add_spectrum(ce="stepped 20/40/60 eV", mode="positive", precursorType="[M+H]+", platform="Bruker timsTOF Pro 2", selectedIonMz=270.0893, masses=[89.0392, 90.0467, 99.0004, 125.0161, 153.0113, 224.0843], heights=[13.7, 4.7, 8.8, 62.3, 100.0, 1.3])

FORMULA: C13H16ClNO3
SMILES: Cc1c(Cl)cccc1C(=O)NC(C(=O)O)C(C)C
